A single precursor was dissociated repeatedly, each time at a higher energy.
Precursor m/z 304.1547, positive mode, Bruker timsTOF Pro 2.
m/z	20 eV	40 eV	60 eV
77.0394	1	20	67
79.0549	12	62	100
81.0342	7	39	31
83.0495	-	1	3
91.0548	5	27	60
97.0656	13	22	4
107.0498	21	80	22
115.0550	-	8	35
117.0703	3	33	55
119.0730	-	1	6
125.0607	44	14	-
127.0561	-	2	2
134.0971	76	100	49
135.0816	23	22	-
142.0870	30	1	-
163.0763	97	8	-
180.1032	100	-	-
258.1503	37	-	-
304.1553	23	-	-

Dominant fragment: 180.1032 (C10H14NO2+) at low energy, 79.0549 (C6H7+) at high energy.
{"adduct": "[M+H]+", "fragments": "258.1503 C16H20NO2+; 180.1032 C10H14NO2+; 163.0763 C10H11O2+; 142.0870 C7H12NO2+; 135.0816 C9H11O+; 134.0971 C9H12N+; 125.0607 C7H9O2+; 117.0703 C9H9+", "formula": "C17H21NO4", "smiles": "CCC(NC(=O)C1CC2CCC1O2)(C(=O)O)c1ccccc1"}
